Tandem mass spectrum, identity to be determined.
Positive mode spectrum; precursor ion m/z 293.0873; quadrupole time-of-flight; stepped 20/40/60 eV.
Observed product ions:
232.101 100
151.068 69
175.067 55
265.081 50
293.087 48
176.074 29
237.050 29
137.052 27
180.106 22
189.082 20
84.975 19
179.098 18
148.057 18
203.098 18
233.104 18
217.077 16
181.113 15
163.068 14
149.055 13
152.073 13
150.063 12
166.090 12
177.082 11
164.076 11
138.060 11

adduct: [M+H]+
neutral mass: 292.0794
fragments: 189.082 C11H10FN2+; 180.106 C10H13FN2+; 179.098 C10H12FN2+; 176.074 C10H9FN2+; 175.067 C10H8FN2+; 151.068 C8H8FN2+; 148.057 C9H7FN+; 137.052 C7H6FN2+
formula: C13H13FN4OS
rdbe: 9
groups: amide; aniline nitrogen; benzene ring; aryl fluoride
name: 7-fluoro-5-methyl-1-(1,2,3-thiadiazole-4-carbonyl)-2,3,4,5-tetrahydro-1H-1,5-benzodiazepine
smiles: O=C(c1csnn1)N1CCCN(C)c2cc(F)ccc21
